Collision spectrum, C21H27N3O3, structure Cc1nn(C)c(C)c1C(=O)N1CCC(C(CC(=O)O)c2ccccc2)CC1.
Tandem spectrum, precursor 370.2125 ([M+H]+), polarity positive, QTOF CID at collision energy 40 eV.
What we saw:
dominant: 137.0719, 107.0498. intermediate: 157.1021, 129.0709, 79.0545, 200.1075. minor: 143.0862, 142.0781, 155.0854, 370.2113, 172.1124, 112.0765, 149.0601.
Ion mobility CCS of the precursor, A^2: 194.4
